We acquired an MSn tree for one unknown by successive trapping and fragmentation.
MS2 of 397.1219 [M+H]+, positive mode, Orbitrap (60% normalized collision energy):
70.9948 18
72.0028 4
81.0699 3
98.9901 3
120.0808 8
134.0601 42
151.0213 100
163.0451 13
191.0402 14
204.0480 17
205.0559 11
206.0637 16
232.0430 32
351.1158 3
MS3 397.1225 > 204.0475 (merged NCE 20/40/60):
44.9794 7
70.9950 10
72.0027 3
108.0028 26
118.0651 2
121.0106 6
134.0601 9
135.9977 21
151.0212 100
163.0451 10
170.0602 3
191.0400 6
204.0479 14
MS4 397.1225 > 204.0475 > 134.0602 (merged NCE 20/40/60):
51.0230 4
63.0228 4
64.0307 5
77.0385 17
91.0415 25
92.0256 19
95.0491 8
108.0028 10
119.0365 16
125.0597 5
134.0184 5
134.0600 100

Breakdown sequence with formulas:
C21H21N2O4S+ -(C10H11NO3)-> C11H10NOS+ -(C3H2S)-> C8H8NO+
Elemental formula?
C21H20N2O4S
What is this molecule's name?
EiM08-12838
Suggested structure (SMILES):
COc1cccc(-c2nc(C)c(C(=O)NC(Cc3ccccc3)C(=O)O)s2)c1
